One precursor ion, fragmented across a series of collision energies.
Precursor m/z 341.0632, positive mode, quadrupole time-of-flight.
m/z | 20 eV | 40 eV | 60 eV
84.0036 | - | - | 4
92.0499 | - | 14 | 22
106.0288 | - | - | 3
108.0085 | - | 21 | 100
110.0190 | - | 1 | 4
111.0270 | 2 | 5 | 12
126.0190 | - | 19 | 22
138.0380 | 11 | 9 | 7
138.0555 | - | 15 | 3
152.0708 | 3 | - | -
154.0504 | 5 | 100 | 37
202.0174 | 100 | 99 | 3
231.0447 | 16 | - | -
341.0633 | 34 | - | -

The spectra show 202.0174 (C7H8NO4S+) as the strongest signal at low energy, with 108.0085 (C5H2NO2+) taking its place at high energy.
1. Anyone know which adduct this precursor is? [M+H]+
2. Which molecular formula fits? C14H16N2O4S2
3. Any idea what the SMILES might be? CCn1cc(S(=O)(=O)N2CCc3sccc3C2)cc1C(=O)O
